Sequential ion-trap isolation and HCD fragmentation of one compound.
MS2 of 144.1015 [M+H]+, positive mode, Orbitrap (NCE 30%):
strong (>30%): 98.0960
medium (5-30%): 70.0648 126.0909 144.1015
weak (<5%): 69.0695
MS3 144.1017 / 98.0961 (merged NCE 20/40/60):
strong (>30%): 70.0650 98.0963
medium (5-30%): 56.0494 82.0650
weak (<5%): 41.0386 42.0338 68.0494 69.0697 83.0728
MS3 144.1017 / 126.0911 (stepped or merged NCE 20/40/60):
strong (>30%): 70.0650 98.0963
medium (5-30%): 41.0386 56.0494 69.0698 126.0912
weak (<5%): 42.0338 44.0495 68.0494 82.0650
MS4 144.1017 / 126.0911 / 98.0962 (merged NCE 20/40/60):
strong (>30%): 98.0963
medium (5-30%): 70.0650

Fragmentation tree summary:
C7H14NO2+, minus CH2O2 gives C6H12N+
C7H14NO2+, minus H2O gives C7H12NO+, minus CO gives C6H12N+
Question: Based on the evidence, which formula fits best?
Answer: C7H13NO2
Question: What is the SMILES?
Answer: CC1(C(=O)O)CCCNC1
